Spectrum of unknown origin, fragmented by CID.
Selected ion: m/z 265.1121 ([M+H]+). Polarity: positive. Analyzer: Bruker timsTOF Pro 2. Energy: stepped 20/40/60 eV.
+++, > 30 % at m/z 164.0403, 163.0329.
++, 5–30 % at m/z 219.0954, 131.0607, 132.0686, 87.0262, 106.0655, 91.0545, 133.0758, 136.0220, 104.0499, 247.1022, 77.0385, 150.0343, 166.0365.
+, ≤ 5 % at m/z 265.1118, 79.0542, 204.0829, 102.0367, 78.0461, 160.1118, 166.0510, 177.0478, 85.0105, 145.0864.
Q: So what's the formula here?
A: C12H16N4OS
Q: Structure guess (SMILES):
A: c1cc(C)ccc1-n1nnnc1SCC(C)(C)O
